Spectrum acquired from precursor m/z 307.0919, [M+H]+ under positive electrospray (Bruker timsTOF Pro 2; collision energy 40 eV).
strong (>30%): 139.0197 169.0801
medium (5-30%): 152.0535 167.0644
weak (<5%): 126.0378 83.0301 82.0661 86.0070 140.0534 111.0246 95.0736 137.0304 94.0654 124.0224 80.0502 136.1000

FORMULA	C15H15FN2O2S
SMILES	O=C(c1c(O)cccc1F)N1CCC(c2nccs2)CC1
NAME	3-fluoro-2-[4-(1,3-thiazol-2-yl)piperidine-1-carbonyl]phenol
